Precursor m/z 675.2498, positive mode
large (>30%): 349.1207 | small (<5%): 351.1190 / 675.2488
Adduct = [2M+Na]+
Formula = C15H22N2O4S
Instrument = Bruker timsTOF Pro 2
Collision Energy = 20 eV
Ccs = 250.7
